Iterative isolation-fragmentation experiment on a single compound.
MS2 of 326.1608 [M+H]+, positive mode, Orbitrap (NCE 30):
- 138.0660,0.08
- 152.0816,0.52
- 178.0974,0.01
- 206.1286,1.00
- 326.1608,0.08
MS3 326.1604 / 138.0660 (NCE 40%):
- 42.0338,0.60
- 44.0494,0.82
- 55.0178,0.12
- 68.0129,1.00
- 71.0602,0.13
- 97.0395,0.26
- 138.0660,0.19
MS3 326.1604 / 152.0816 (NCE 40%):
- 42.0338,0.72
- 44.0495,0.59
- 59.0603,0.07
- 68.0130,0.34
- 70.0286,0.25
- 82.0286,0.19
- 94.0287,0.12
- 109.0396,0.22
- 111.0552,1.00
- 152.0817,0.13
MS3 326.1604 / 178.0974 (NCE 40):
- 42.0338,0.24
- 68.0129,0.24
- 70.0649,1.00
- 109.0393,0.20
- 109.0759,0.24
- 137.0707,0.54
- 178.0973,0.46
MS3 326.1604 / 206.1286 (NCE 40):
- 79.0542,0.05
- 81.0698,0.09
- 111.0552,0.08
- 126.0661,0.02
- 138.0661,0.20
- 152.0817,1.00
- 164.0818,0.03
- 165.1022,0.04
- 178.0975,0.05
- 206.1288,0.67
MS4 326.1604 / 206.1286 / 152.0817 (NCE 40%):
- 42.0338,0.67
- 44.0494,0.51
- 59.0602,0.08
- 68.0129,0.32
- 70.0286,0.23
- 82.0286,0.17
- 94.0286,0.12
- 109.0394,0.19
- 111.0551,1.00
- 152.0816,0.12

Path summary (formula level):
C17H20N5O2+, minus C11H12N2O gives C6H8N3O+
C17H20N5O2+, minus C10H10N2O gives C7H10N3O+
C17H20N5O2+, minus C8H8N2O gives C9H12N3O+
C17H20N5O2+, minus C6H4N2O gives C11H16N3O+, minus C4H6 gives C7H10N3O+
Chemical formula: C17H19N5O2
SMILES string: c1(C#N)ccnc(OCC2CCCN(c3cc(OC)ncn3)C2)c1
